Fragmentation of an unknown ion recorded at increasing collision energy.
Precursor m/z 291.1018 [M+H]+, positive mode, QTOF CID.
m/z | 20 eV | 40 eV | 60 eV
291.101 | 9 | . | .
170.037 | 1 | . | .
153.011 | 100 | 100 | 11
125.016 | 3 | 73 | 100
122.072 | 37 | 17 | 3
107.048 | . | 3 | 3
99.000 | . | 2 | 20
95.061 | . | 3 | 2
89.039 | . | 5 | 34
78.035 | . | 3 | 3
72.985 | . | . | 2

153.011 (C8H6ClO+) dominates at low energy and 125.016 (C7H6Cl+) at high energy.
FRAGMENTS	153.011 C8H6ClO+; 125.016 C7H6Cl+; 122.072 C6H8N3+; 89.039 C7H5+
FORMULA	C14H15ClN4O
SMILES	Cc1cc(Cl)ccc1C(=O)NC1(c2nnc[nH]2)CCC1
